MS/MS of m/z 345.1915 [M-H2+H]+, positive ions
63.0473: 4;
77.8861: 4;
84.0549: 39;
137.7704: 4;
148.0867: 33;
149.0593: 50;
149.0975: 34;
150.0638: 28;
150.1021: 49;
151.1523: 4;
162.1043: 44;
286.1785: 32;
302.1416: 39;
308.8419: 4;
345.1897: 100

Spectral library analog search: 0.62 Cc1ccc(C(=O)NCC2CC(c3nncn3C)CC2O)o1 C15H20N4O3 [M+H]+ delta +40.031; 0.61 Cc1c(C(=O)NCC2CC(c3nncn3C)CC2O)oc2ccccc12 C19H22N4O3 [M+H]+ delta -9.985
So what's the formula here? C18H26N4O3
Assign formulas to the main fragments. 150.1021 C8H12N3+, 150.0638 C7H8N3O+, 149.0593 C9H9O2+, 148.0867 C8H10N3+, 84.0549 C3H6N3+
Structure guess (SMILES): Cc1oc(C(C)C)cc1C(=O)NCC1CC(c2nncn2C)CC1O
Instrument: Bruker timsTOF Pro 2
Collision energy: stepped 20/40/60 eV
CCS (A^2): 147.1
